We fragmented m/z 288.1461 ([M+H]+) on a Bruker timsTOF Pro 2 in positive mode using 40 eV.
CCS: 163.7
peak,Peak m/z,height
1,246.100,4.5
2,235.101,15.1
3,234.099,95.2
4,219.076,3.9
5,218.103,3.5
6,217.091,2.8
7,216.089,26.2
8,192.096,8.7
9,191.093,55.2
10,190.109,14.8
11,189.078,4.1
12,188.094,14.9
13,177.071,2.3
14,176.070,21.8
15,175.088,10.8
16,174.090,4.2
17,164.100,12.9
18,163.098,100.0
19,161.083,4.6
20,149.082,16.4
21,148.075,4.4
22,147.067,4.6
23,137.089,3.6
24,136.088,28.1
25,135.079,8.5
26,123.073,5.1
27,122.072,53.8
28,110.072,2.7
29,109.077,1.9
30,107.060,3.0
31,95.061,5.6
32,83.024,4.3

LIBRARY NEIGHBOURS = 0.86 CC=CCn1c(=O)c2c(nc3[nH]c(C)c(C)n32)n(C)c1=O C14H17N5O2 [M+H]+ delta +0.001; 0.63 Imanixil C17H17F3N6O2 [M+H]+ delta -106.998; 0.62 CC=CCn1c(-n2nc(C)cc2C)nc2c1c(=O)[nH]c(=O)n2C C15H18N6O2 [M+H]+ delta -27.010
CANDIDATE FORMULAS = C9H20F3N5S (-1.1 ppm), C8H23Cl2N7 (-1.3 ppm), C11H18FN5O3 (-1.9 ppm), C14H17N5O2 (+2.1 ppm), C11H21ClF3N3 (+4.2 ppm); 19 CHNOPSFCl formulas within 10 ppm
FORMULA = C14H17N5O2
SMILES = CC=CCn1c(=O)c2c(nc3n(C)c(C)cn23)n(C)c1=O
